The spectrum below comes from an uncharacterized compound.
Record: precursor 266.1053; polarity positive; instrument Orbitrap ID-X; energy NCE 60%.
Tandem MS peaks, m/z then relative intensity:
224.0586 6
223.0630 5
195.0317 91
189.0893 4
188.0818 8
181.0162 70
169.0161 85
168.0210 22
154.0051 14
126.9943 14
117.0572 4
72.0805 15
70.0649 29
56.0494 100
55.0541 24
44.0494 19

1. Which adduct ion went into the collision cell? [M+H]+
2. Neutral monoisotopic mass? 265.0982
3. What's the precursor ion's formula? C13H17ClN3O+
4. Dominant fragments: 195.0317 C9H8ClN2O+; 181.0162 C8H6ClN2O+; 169.0161 C7H6ClN2O+; 72.0805 C4H10N+; 70.0649 C4H8N+; 56.0494 C3H6N+; 55.0541 C4H7+; 44.0494 C2H6N+
5. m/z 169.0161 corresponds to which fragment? C7H6ClN2O+
6. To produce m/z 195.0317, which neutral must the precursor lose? C4H9N
7. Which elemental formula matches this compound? C13H16ClN3O
8. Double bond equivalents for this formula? 7
9. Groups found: secondary amine; aniline nitrogen; benzene ring; aryl chloride
10. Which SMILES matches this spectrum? CC1CCN(c2nc3cc(Cl)ccc3o2)CCN1
